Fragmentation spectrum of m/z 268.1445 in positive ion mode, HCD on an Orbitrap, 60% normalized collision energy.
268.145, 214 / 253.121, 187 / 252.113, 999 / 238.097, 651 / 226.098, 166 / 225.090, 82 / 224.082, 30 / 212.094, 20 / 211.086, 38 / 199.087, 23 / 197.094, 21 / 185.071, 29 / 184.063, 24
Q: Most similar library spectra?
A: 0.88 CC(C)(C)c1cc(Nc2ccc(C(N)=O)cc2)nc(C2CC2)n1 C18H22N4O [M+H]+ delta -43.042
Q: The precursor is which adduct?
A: [M+H]+
Q: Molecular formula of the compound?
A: C16H17N3O
Q: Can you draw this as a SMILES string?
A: CC(C)c1cc(-c2cncn2C)c2cccc(O)c2n1
